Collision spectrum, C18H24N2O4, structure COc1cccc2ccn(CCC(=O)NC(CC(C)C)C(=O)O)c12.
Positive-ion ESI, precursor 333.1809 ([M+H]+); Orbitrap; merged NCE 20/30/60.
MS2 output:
strong (>30%): 132.0807 160.0756
medium (5-30%): 86.0963 130.0650 132.1019 202.0862 287.1754 333.1806
